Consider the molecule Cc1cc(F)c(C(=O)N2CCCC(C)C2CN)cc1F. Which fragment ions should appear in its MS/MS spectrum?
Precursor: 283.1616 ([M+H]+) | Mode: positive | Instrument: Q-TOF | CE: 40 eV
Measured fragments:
s, > 30 %: 155.0312 [C8H5F2O+]
m, 5–30 %: 95.0864 [C7H11+], 112.1133 [C7H14N+], 127.0363 [C7H5F2+], 266.1359 [C15H18F2NO+]
CCS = 166.6
